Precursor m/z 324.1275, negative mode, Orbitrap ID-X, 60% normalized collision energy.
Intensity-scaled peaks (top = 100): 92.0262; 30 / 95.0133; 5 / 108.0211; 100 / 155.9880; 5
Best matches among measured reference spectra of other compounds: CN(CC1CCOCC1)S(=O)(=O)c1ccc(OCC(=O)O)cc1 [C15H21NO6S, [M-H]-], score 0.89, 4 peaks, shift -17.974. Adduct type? [M-H]-. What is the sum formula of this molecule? C16H23NO4S. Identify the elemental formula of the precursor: C16H22NO4S-. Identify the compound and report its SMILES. CC1CCC(N(C)C(=O)CS(=O)(=O)c2ccc(O)cc2)CC1.
